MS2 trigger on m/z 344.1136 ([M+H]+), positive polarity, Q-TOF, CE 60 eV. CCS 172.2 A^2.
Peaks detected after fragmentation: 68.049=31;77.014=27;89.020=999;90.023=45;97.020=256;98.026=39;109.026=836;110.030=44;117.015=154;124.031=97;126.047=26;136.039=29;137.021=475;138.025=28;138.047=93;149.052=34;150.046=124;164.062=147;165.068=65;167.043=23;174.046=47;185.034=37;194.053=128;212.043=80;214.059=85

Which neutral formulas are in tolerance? C9H19F2N7OS2 (+0.8 ppm), C14H13F4N5O (+2.0 ppm), C10H15FN9O2P (-2.1 ppm), C12H19F2NO8 (-4.5 ppm), C17H18N3O3P (-6.6 ppm); 72 CHNOPSFCl formulas within 10 ppm. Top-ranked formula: C14H13F4N5O. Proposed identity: 2-[3-(3-cyclopropyl-1,2,4-oxadiazol-5-yl)-3-(trifluoromethyl)pyrrolidin-1-yl]-5-fluoropyrazine. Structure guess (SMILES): Fc1cnc(N2CCC(c3nc(C4CC4)no3)(C(F)(F)F)C2)cn1.
